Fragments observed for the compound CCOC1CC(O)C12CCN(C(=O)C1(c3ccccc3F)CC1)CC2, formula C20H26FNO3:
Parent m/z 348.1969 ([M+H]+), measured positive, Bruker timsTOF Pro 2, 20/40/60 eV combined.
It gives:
109.045 [17]
115.055 [37]
122.097 [4]
133.045 [18]
135.061 [100]
163.056 [11]
184.134 [2]
320.202 [3]
348.198 [63]
